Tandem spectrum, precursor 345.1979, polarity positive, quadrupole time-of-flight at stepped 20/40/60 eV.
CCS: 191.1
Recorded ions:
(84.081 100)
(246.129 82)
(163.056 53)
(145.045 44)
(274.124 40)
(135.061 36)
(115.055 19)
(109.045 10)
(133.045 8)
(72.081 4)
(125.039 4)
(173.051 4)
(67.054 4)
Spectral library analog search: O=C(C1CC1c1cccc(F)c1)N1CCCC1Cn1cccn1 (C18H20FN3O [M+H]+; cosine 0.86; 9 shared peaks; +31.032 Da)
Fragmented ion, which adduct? [M+H]+
Exact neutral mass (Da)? 344.1900
Formula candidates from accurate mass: C20H25FN2O2 (+1.8 ppm), C10H23F3N8O2 (+3.0 ppm), C17H29ClF4 (+3.6 ppm), C11H29ClN6O4 (-9.5 ppm); 42 CHNOPSFCl formulas within 10 ppm
Candidate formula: C20H25FN2O2
Diagnostic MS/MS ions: 109.045 = fluorobenzyl
RDB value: 9
Which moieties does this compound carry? amide; benzene ring; aryl fluoride
Best-matching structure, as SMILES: O=C(NC1(C(=O)NCC2CC2)CCCC1)C1CC1c1cccc(F)c1
